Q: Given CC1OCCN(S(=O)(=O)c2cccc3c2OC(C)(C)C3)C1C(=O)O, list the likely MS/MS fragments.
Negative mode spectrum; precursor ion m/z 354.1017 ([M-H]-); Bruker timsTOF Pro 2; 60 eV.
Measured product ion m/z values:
- ABUNDANT [over 30%]: 147.0821
- LESS ABUNDANT [5 to 30%]: 89.0406 / 91.0192
- LOW ABUNDANCE [up to 5%]: 63.9629 / 162.0675 / 163.0753
